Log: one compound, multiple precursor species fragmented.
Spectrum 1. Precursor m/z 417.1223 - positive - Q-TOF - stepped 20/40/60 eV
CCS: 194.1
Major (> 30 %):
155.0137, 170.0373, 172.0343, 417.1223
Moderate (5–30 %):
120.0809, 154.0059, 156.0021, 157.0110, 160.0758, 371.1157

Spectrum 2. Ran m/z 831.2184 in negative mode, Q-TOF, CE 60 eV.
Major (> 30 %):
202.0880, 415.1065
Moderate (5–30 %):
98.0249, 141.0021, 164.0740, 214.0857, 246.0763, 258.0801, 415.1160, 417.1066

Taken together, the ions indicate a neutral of 416.1150 from 417.1223 as [M+H]+; 416.1128 from 831.2184 as [2M-H]-.
FORMULA: C21H21ClN2O5
FRAGMENTS: from the [2M-H]- precursor, 415.1065 C21H20ClN2O5-, 246.0763 C13H12NO4-, 202.0880 C12H12NO2-, 98.0249 C4H4NO2-
SMILES: COc1ccc(Cl)cc1N1CC(C(=O)NC(Cc2ccccc2)C(=O)O)CC1=O
